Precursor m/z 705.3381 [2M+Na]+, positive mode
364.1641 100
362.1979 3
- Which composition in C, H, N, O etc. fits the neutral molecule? C19H23N3O3
- Instrument: Bruker timsTOF Pro 2
- Energy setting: 20 eV
- CCS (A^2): 269.6
